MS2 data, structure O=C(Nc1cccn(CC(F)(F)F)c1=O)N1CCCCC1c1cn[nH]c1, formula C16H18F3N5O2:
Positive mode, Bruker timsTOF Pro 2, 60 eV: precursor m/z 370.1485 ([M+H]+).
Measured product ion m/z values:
strong (>30%): 81.045 107.061 173.052 193.058
medium (5-30%): 80.049 153.046 163.048 199.032
